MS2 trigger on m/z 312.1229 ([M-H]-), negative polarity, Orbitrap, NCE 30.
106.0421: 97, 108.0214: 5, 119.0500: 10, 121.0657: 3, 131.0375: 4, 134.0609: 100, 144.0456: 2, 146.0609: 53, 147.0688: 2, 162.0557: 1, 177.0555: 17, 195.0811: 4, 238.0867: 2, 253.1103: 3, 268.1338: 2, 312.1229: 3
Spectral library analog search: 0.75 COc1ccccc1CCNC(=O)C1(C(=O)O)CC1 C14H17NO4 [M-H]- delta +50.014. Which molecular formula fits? C18H19NO4. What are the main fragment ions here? 177.0555 C10H9O3-; 146.0609 C9H8NO-; 134.0609 C8H8NO-; 119.0500 C8H7O-; 106.0421 C7H6O-. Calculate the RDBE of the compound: 10. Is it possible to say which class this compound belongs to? Amino acids, peptides, and analogues. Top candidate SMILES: COc1ccccc1CC(C(=O)O)N(C)C(=O)c1ccccc1.
